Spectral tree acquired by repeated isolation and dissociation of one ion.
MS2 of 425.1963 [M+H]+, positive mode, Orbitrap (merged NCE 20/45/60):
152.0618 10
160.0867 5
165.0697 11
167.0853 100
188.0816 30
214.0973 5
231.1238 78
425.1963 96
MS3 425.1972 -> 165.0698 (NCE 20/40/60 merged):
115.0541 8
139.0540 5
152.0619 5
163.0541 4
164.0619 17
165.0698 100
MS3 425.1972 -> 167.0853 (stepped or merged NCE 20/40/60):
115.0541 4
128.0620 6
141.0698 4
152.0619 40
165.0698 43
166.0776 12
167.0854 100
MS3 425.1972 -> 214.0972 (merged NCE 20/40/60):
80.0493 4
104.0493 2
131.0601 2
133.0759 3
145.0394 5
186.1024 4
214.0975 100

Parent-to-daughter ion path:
C26H25N4O2+ -(C13H16N4O2)-> C13H9+
C26H25N4O2+ -(C13H14N4O2)-> C13H11+
C26H25N4O2+ -(C14H13NO)-> C12H12N3O+
Which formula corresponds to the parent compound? C26H24N4O2
Top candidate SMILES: O=C(C(c1ccccc1)c1ccccc1)N1CCN(c2ccc(-c3ccco3)nn2)CC1
